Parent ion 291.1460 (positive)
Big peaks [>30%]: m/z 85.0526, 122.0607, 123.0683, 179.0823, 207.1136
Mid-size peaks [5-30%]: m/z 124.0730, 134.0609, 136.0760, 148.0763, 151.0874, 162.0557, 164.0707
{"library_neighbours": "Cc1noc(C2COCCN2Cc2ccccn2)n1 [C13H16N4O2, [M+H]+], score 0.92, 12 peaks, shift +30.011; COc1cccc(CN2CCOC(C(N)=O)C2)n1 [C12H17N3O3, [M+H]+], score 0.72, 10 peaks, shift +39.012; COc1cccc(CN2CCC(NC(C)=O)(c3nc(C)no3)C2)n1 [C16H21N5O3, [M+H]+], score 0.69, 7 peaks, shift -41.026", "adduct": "[M+H]+", "neutral_mass": "290.1379", "candidate_formulas": "C12H23N2O4P (-2.8 ppm), C14H18N4O3 (+2.9 ppm), C9H19ClN8O (+5.8 ppm), C14H21ClF2N2 (+8.9 ppm); 19 CHNOPSFCl formulas within 10 ppm", "formula": "C14H18N4O3", "smiles": "COc1cccc(CN2CCOCC2c2nc(C)no2)n1", "instrument": "Bruker timsTOF Pro 2", "collision_energy": "40 eV", "ccs": "162.4"}
